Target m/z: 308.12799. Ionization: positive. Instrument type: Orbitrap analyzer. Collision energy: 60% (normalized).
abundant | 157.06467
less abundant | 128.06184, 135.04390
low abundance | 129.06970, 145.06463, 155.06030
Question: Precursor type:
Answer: [M+H]+
Question: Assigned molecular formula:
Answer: C19H17NO3
Question: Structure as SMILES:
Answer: COc1ccc(C(=O)NCc2ccc(-c3ccoc3)cc2)cc1
Question: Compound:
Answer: N-(4-(furan-3-yl)benzyl)-4-methoxybenzamide
